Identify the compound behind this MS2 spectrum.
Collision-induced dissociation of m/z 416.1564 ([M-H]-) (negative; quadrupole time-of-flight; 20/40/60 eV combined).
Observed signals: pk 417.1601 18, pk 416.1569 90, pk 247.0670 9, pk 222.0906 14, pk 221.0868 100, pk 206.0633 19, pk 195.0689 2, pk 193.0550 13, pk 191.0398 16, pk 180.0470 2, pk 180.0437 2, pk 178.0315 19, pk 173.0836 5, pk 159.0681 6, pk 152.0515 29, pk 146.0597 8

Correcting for [M-H]-, the parent compound comes out at 416.1564 + 1.0073 = 417.1637 Da.
Formula: C20H24FN5O2S, +0.5 ppm, RDBE 11 (one of 132 candidates at 10 ppm).
Consistent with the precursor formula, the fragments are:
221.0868 C10H13N4S-, loss of C10H10FNO2
206.0633 C11H9FNO2-, loss of C9H14N4S
193.0550 C8H9N4S-, loss of C12H14FNO2
191.0398 C8H7N4S-, loss of C12H16FNO2
178.0315 C9H5FNO2-, loss of C11H18N4S
173.0836 C9H9N4-, loss of C11H14FNO2S
159.0681 C8H7N4-, loss of C12H16FNO2S
152.0515 C8H7FNO-, loss of C12H16N4OS
146.0597 C9H8NO-, loss of C11H15FN4OS
These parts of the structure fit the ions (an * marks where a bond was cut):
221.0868 *CCc1c(C)nc2nc(SC)nn2c1C
193.0550 *c1c(C)nc2nc(SC)nn2c1C
191.0398 *c1c(C)nc2nc(SC)nn2c1C
173.0836 *CCc1c(C)nc2nc(*)nn2c1C
The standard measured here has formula C20H24FN5O2S and structure C(Cc1c(C)nc2nc(SC)nn2c1C)C(=O)NC(C)c1ccc(OC)c(F)c1.
Closely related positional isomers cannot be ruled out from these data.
